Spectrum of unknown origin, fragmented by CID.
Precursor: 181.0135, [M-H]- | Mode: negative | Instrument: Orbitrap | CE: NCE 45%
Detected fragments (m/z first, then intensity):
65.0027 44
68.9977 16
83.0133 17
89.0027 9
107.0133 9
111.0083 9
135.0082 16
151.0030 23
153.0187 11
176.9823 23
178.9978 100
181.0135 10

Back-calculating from [M-H]-, 181.0135 + 1.0073 yields a neutral mass of 182.0208 Da.
Exam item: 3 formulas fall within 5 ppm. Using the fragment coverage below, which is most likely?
C6H8F2O2S -2.9 ppm, 93%
C9H7FOS +3.4 ppm, 19%
C8H6O5 -4.1 ppm, 92%
Tie-break: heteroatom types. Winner C8H6O5 (-4.1 ppm, RDBE 6); runner-up C6H8F2O2S needs more element kinds.
Given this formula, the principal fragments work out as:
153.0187 C7H5O4-, loss of carbon monoxide (CO)
151.0030 C7H3O4-, loss of formaldehyde (CH2O)
135.0082 C7H3O3-, loss of CH2O2
107.0133 C6H3O2-, loss of C2H2O3
89.0027 C6HO-, loss of C2H4O4
On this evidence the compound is 2,4,6-Trihydroxyisophthalaldehyde (C8H6O5), SMILES c1(C=O)c(O)cc(O)c(C=O)c1O.
NP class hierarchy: Polyketides > Phloroglucinols > Acyl phloroglucinols
